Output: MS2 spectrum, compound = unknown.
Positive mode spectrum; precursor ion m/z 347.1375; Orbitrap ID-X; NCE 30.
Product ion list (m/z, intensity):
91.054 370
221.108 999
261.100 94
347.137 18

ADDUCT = [M+Na]+
FORMULA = C19H20N2O3
SMILES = CC(C)(OCc1nn(Cc2ccccc2)c2ccccc12)C(=O)O
NAME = Bindarit
